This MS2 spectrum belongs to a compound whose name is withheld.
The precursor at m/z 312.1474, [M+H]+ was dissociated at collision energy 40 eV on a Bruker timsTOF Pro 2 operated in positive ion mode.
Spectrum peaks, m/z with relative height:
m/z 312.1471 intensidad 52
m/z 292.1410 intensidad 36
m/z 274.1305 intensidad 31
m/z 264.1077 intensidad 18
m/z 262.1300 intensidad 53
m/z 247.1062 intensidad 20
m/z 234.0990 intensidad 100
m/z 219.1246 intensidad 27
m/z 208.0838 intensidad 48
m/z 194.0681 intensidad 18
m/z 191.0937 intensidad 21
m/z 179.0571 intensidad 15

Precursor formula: C13H19FN5O3+
Which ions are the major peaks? 292.1410 C13H18N5O3+; 264.1077 C11H14N5O3+; 262.1300 C12H16N5O2+; 234.0990 C10H12N5O2+
Deduce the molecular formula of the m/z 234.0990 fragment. C10H12N5O2+
Which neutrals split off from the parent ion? FH (hydrogen fluoride) to 292.1410
What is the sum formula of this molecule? C13H18FN5O3
RDB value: 7
Which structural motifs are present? alcohol; piperidine; imidazole; pyrimidine
Q: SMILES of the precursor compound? O=c1[nH]c(=O)c2c(nc(N3CCCC(F)(CO)C3)n2C)n1C
